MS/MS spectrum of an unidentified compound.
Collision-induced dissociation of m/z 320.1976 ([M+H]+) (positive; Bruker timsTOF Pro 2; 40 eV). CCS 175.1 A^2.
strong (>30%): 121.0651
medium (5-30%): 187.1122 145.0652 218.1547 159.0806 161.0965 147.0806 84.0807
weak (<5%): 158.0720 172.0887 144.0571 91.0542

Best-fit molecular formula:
C17H25N3O3
Inferred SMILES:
c1cc(C2CCCCCN2CCC(=O)NC(N)=O)ccc1OC
Which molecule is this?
{3-[2-(4-methoxyphenyl)azepan-1-yl]propanoyl}urea
